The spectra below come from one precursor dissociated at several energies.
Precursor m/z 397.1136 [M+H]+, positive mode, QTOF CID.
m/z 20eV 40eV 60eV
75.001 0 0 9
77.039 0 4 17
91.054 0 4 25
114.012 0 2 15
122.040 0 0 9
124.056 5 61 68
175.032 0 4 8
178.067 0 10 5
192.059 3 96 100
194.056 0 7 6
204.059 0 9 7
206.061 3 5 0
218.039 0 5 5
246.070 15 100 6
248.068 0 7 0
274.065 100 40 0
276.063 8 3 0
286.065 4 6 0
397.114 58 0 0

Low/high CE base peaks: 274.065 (C13H12N3O2S+) / 192.059 (C9H10N3S+).
Give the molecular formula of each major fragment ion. 274.065 C13H12N3O2S+; 192.059 C9H10N3S+; 178.067 C10H9FNO+; 124.056 C7H7FN+; 114.012 C3H4N3S+; 91.054 C7H7+; 77.039 C6H5+. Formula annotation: C20H17FN4O2S. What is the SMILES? O=C(Nc1nnc(Cc2ccccc2)s1)C1CC(=O)N(c2ccccc2F)C1. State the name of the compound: N-(5-benzyl-1,3,4-thiadiazol-2-yl)-1-(2-fluorophenyl)-5-oxopyrrolidine-3-carboxamide.
